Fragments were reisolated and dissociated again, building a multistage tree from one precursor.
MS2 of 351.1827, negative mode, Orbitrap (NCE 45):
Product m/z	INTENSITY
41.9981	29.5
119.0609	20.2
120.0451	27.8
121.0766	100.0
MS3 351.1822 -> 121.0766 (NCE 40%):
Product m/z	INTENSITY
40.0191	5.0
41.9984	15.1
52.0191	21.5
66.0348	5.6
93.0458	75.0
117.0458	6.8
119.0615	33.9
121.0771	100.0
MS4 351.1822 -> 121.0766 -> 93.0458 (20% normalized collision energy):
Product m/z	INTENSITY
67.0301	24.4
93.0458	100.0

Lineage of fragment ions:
C20H23N4O2- -(C13H14N2O2)-> C7H9N2- -(C2H4)-> C5H5N2-
1. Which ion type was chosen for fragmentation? [M-H]-
2. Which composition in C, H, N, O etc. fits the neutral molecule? C20H24N4O2
3. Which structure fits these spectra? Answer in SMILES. O=C(NC1CCCN(C(=O)c2ccccc2)C1)c1n[nH]c2c1CCCC2
